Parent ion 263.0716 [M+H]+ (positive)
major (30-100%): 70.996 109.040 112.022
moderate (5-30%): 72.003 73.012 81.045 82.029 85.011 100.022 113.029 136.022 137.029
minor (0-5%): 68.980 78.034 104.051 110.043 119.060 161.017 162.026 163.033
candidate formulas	C10H10N6OS (+2.5 ppm), C8H15N4O2PS (-3.9 ppm), C9H14N2O5S (+7.6 ppm), C6H16ClFN4O2S (-8.9 ppm), C11H11N4O2P (+9.0 ppm); 33 CHNOPSFCl formulas within 10 ppm
formula	C10H10N6OS
groups	pyrazole; thiazole
smiles	Cc1cnc(Cn2nnc3c(cnn3C)c2=O)s1
name	7-methyl-3-[(5-methyl-1,3-thiazol-2-yl)methyl]-3H,4H,7H-pyrazolo[3,4-d][1,2,3]triazin-4-one
instrument	Bruker timsTOF Pro 2
collision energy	60 eV
ccs	154.4
